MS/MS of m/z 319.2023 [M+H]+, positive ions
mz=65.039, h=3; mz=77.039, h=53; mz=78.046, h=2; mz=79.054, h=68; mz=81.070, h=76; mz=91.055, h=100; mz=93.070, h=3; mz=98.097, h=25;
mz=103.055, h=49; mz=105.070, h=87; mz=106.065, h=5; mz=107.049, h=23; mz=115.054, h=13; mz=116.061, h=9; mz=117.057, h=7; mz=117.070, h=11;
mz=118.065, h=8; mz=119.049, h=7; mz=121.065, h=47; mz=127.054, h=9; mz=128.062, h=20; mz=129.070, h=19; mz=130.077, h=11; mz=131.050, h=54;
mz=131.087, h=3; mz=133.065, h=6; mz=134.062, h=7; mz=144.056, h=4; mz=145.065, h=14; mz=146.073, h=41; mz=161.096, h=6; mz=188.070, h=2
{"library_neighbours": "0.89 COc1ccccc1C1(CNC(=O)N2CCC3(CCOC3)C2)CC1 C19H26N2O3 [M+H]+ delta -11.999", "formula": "C18H26N2O3", "precursor_ion": "C18H27N2O3+", "diagnostic_ions": "77.039 = phenyl", "rdbe": "7", "smiles": "COc1ccccc1C1(CNC(=O)NCC2CCCC2O)CC1", "instrument": "Bruker timsTOF Pro 2", "collision_energy": "60 eV", "ccs": "174.1"}
